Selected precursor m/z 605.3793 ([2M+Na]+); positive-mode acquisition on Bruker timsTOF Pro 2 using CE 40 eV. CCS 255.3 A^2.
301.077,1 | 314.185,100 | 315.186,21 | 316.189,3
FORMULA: C16H25N3O2
